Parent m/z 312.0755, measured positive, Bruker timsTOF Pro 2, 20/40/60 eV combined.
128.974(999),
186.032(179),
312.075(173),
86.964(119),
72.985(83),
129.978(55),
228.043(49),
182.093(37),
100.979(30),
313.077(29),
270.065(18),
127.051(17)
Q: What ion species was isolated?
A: [M+H]+
Q: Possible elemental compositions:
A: C13H14ClN3O4 (+3.0 ppm), C17H8F3N3 (+3.8 ppm), C13H14ClF4NO (-5.7 ppm), C16H10FN3O3 (-7.7 ppm), C18H14ClNO2 (-9.9 ppm); 61 CHNOPSFCl formulas within 10 ppm
Q: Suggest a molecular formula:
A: C13H14ClN3O4
Q: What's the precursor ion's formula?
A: C13H15ClN3O4+
Q: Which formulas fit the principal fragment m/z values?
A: 228.043 C10H11ClNO3+, 186.032 C8H9ClNO2+, 182.093 C8H12N3O2+, 128.974 C5H2ClO2+, 72.985 C3H2Cl+
Q: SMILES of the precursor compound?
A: Clc1occc1C(=O)N1CC(C)OC(c2nnc(C)o2)C1
Q: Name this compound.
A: (2R,6R)-4-(2-chlorofuran-3-carbonyl)-2-methyl-6-(5-methyl-1,3,4-oxadiazol-2-yl)morpholine
